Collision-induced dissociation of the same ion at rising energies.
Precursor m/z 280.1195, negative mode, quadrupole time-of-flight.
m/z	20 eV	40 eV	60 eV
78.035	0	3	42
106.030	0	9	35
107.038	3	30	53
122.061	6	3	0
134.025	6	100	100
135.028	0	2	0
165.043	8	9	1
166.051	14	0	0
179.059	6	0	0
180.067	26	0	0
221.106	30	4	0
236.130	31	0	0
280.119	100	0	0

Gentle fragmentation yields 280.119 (C14H18NO5-) as the main ion, while stronger fragmentation makes 134.025 (C7H4NO2-) the main ion.
Question: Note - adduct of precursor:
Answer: [M-H]-
Question: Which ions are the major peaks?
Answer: 236.130 C13H18NO3-, 221.106 C12H15NO3-, 180.067 C9H10NO3-, 166.051 C8H8NO3-, 134.025 C7H4NO2-, 107.038 C6H5NO-, 106.030 C6H4NO-
Question: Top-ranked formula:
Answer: C14H19NO5
Question: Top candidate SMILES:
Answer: COc1ccc(NC(=O)COC(C)(C)C)c(C(=O)O)c1
Question: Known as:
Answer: 2-[2-(tert-butoxy)acetamido]-5-methoxybenzoic acid
